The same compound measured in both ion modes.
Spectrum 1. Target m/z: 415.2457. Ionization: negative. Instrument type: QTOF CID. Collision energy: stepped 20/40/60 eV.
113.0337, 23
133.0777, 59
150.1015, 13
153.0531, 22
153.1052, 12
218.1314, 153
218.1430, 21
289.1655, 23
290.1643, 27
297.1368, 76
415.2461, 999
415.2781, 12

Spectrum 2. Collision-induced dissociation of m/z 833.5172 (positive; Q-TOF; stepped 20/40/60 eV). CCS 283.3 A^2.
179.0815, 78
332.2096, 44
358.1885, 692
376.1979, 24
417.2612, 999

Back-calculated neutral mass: 416.2530 from 415.2457 as [M-H]-, 416.2550 from 833.5172 as [2M+H]+.
Molecular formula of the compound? C21H32N6O3
Give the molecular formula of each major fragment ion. from the [M-H]- precursor, 297.1368 C16H17N4O2-; 218.1314 C12H16N3O-; 133.0777 C8H9N2-
Enter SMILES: CC(C)NC(=O)c1cnn2c1CC(CNC(=O)CCc1nc(C(C)(C)C)no1)CC2
